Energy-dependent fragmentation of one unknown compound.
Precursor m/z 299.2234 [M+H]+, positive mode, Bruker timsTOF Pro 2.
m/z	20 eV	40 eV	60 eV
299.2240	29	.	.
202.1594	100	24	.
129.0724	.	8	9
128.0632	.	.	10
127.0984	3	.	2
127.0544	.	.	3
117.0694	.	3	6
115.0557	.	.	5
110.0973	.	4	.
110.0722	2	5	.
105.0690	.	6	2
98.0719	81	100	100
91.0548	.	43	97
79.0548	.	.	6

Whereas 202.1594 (C14H20N+) is the most intense fragment under gentle conditions, 98.0719 (C4H8N3+) prevails under harsh ones.
What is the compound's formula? C18H26N4. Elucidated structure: Cc1nnc(CNC2CCCCC2Cc2ccccc2)n1C.
